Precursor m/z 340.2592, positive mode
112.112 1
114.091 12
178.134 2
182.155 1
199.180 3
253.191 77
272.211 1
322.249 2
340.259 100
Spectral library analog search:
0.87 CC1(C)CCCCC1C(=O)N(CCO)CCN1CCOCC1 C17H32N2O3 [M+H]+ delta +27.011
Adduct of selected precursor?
[M+H]+
MolecularFormula:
C18H33N3O3
Report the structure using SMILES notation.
O=C(CN1CCCC1CO)NCC1(N2CCOCC2)CCCCC1
Instrument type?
Orbitrap ID-X
Collision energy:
20% (normalized)
